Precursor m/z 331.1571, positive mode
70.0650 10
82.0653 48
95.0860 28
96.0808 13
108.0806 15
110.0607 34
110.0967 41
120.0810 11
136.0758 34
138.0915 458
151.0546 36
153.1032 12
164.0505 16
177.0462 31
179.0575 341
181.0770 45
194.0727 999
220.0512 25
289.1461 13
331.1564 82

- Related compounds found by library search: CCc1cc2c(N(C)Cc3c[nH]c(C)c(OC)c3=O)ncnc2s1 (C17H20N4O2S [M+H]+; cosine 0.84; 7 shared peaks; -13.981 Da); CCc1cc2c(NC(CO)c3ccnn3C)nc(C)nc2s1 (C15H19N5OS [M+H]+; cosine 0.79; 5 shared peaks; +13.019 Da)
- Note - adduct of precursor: [M+H]+
- What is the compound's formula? C17H19FN4O2
- Anyone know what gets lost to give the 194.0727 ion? C8H11NO
- Any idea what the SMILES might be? C1CCCN2C(=O)CC(Nc3ncnc4c(F)c(OC)ccc34)C12
- Which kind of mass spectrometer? Bruker timsTOF Pro 2
- Collision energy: 40 eV
- Collision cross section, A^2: 182.1
